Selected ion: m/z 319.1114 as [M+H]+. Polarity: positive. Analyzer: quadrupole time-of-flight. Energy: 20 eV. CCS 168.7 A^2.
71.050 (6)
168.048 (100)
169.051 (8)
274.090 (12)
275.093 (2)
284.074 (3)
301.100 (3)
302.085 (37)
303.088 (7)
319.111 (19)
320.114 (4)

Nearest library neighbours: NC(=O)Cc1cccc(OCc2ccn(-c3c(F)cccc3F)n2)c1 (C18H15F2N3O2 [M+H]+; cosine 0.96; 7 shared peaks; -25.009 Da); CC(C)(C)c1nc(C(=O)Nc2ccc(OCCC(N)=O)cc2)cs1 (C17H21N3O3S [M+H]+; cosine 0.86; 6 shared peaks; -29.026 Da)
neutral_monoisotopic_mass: 318.1038
Formula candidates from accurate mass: C16H18N2O3S (+1.0 ppm), C19H14F4 (+3.0 ppm), C18H16F2O3 (-8.3 ppm), C9H23N2O6PS (+8.4 ppm), C12H14N8OS (+9.4 ppm); 64 CHNOPSFCl formulas within 10 ppm
Candidate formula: C16H18N2O3S
Which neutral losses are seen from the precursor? H3N (ammonia) to 302.085; CH3NO (formamide (or NH3 + CO)) to 274.090
Best-matching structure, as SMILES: NC(=O)Cc1ccccc1OCc1csc(C2CCCO2)n1
